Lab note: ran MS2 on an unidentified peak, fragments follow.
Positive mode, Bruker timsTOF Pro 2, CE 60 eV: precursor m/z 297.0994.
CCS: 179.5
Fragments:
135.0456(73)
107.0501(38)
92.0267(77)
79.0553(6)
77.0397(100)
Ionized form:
[M+H]+
Give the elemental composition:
C15H12N4O3
Identify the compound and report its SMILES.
O=C(Oc1ccc(-n2cnnn2)cc1)c1ccc(OC)cc1
Which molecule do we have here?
4-(1H-1,2,3,4-tetrazol-1-yl)phenyl 4-methoxybenzoate
